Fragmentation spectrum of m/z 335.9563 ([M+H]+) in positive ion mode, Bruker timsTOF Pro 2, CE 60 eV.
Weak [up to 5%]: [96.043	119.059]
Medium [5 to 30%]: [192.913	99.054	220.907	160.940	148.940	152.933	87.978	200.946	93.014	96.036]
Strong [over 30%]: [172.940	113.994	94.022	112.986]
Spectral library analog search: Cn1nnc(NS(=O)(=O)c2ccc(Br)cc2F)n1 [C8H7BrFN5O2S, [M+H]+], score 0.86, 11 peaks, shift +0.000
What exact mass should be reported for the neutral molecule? 334.9488
Top-ranked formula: C8H7BrFN5O2S
Identify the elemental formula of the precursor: C8H8BrFN5O2S+
The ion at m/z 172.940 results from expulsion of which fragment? C2H5N5O2S
functional_groups: sulfonamide; benzene ring; aryl fluoride; aryl bromide
Please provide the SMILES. Cn1nnc(NS(=O)(=O)c2ccc(F)cc2Br)n1
